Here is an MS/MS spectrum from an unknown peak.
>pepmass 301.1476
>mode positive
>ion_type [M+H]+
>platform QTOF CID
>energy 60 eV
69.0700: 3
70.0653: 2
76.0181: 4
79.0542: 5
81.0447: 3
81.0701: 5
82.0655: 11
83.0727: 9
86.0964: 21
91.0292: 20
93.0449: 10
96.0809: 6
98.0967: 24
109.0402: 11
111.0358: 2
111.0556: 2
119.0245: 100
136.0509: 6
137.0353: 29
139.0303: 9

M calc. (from [M+H]+): 301.1476 - 1.0073 = 300.1403 Da
The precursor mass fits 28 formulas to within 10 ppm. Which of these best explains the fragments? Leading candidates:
C14H22FN2O2P +0.1 ppm, 100%
C13H18F2N4O2 +1.8 ppm, 100%
C8H19ClF2N8 +4.7 ppm, 81%
C16H17FN4O +5.6 ppm, 90%
C13H21FN4OS -5.6 ppm, 90%
Fragment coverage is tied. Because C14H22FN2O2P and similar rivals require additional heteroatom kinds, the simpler C13H18F2N4O2 is chosen (+1.8 ppm; RDBE 6).
Annotated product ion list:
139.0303 C6H4FN2O+, loss of C7H15FN2O
137.0353 C6H5N2O2+, loss of C7H14F2N2
119.0245 C6H3N2O+, loss of C7H16F2N2O
109.0402 C5H5N2O+, loss of C8H14F2N2O
98.0967 C6H12N+, loss of C7H7F2N3O2
93.0449 C5H5N2+, loss of C8H14F2N2O2
91.0292 C5H3N2+, loss of C8H16F2N2O2
86.0964 C5H12N+, loss of C8H7F2N3O2
82.0655 C5H8N+, loss of C8H11F2N3O2
On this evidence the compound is 1-[6-(difluoromethoxy)pyridin-3-yl]-3-(2,2-dimethylpyrrolidin-3-yl)urea (C13H18F2N4O2), SMILES CC1(C)NCCC1NC(=O)Nc1ccc(OC(F)F)nc1.
